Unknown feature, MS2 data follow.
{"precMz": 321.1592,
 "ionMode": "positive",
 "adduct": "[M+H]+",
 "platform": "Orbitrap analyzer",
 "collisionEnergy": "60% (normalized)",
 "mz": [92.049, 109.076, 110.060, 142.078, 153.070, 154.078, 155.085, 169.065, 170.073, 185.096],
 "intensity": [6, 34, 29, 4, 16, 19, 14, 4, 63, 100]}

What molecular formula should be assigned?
C20H20N2O2
Structure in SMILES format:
COc1ccc2cc(C(C)C(=O)NCc3ccccn3)ccc2c1
Which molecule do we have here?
2-(6-methoxy-2-naphthyl)-N-(2-pyridinylmethyl)propanamide
